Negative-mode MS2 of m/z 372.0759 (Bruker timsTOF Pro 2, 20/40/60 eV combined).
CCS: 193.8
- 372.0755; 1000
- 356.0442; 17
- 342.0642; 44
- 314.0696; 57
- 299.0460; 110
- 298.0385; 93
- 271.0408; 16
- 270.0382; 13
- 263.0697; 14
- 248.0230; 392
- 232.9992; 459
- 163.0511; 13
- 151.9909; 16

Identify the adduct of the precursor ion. [M-H]-
Neutral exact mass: 373.0829
Which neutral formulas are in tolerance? C18H16ClN3O4 (+0.7 ppm), C11H18ClF6N3S (+4.7 ppm), C16H21ClFN3S2 (-4.7 ppm), C18H16ClF4NO (-6.6 ppm), C10H17ClFN5O7 (+8.4 ppm); 138 CHNOPSFCl formulas within 10 ppm
What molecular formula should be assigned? C18H16ClN3O4
What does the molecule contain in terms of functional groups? amide, methoxy, benzene ring, furan, pyrazole, aryl chloride
Best-matching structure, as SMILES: COc1ccc(Cl)cc1-c1cc(NC(=O)c2occ3c2CCOC3)[nH]n1
Give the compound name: N-[3-(5-chloro-2-methoxyphenyl)-1H-pyrazol-5-yl]-4H,6H,7H-furo[3,4-c]pyran-1-carboxamide
